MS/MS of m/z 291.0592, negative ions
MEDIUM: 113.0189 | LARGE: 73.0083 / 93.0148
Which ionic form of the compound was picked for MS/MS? [M-H]-
Determine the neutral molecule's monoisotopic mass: 292.0659
Top-ranked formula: C14H10F2N2O3
What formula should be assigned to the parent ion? C14H9F2N2O3-
What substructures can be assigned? ester, amide, methoxy, benzene ring, pyridine, aryl fluoride
Molecular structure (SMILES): COC(=O)c1ccnc(NC(=O)c2cc(F)cc(F)c2)c1
Which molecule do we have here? methyl 2-(3,5-difluorobenzamido)pyridine-4-carboxylate
Instrument: Bruker timsTOF Pro 2
Which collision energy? 60 eV
Collision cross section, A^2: 165.4
